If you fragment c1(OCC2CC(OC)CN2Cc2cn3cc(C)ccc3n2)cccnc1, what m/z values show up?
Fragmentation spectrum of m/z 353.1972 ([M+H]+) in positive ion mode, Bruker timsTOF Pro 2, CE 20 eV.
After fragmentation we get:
145.077	15
240.114	6
258.161	100
353.198	47
Collision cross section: 183.2
